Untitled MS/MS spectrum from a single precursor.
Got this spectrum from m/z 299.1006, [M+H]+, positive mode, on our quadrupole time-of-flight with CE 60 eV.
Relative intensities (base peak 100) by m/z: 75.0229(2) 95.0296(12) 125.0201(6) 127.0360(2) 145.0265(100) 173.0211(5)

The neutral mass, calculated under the [M+H]+ assumption, is 299.1006 - 1.0073 = 298.0933 Da.
45 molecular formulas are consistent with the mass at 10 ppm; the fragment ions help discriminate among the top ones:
C15H17F2O2P -0.3 ppm, 96%
C7H13F3N8S -0.9 ppm, 100%
C14H13F3N2O2 +1.4 ppm, 100%
C9H11FN8O3 -1.6 ppm, 96%
Equal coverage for C14H13F3N2O2 and C7H13F3N8S in the MS/MS; the formula we report is C14H13F3N2O2 (+1.4 ppm, RDBE 8).
Annotated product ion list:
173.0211 C8H4F3O+, loss of C6H10N2O
145.0265 C7H4F3+, loss of C7H10N2O2
125.0201 C7H3F2+, loss of C7H11FN2O2
Substructure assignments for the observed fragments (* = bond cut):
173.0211 *C(=O)c1ccccc1C(F)(F)F
145.0265 *c1ccccc1C(F)(F)F
Final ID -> Cc1noc(C)c1N(C)C(=O)c1ccccc1C(F)(F)F | C14H13F3N2O2
